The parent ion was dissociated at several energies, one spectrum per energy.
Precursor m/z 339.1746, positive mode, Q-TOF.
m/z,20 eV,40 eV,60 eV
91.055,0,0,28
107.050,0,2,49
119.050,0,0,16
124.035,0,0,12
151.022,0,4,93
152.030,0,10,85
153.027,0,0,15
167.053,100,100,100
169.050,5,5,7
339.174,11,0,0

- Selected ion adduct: [M+H]+
- Interpreted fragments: 167.053 C9H11OS+; 152.030 C8H8OS+; 151.022 C8H7OS+; 124.035 C7H8S+; 119.050 C8H7O+; 107.050 C7H7O+; 91.055 C7H7+
- Formula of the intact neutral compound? C17H26N2O3S
- Structure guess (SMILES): N(CCC1CCCO1)C(=O)N(C)Cc1ccc(SC)c(OC)c1
